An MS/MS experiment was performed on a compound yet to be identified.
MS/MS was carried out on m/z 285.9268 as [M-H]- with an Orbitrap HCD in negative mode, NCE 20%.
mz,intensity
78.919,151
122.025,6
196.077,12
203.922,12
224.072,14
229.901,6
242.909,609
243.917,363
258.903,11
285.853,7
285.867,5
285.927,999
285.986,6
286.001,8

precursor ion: C10H6BrClNO2-
formula: C10H7BrClNO2
class: Indoles
smiles: Brc1ccc2[nH]cc(OC(C)=O)c2c1Cl
name: 5-Bromo-4-chloro-3-indolyl acetate
